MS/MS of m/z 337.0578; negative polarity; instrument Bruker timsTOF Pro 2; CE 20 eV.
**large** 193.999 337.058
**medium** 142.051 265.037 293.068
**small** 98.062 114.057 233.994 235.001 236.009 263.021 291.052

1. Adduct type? [M-H]-
2. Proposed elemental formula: C13H14ClF3N2O3
3. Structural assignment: CC(C(=O)O)N(C)CC(=O)Nc1ccc(Cl)c(C(F)(F)F)c1
